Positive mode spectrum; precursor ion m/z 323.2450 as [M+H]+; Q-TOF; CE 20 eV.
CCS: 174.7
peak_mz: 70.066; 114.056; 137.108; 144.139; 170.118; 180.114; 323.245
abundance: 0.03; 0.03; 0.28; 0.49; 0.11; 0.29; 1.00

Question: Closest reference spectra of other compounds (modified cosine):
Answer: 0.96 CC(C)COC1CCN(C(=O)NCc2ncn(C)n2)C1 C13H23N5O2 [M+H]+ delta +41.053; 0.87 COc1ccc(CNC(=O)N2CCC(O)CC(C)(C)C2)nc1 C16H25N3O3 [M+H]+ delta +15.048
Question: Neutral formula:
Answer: C17H30N4O2
Question: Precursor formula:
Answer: C17H31N4O2+
Question: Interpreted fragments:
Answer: 180.114 C9H14N3O+; 170.118 C9H16NO2+; 144.139 C8H18NO+; 137.108 C8H13N2+
Question: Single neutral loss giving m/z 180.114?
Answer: C8H17NO
Question: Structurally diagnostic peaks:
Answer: 70.066 = pyrrolinium (proline/pyrrolidine immonium)
Question: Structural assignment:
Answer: Cc1nn(C)c(C)c1CCNC(=O)N1CCC(OCC(C)C)C1
